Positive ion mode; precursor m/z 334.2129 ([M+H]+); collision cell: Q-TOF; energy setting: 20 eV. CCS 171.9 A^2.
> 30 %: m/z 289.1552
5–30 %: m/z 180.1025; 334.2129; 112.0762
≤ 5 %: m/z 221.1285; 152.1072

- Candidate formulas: C18H27N3O3 (+1.1 ppm), C13H27F4N3O2 (+5.1 ppm), C15H31N3O3S (-9.0 ppm); 17 CHNOPSFCl formulas within 10 ppm
- Which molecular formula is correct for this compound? C18H27N3O3
- Annotate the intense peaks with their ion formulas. 289.1552 C16H21N2O3+, 180.1025 C10H14NO2+, 112.0762 C6H10NO+
- What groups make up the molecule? amide; tertiary amine; piperidine; furan
- Structure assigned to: 1-cyclopropanecarbonyl-N-[2-(dimethylamino)-2-(furan-2-yl)ethyl]piperidine-4-carboxamide
- Assigned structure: CN(C)C(CNC(=O)C1CCN(C(=O)C2CC2)CC1)c1ccco1
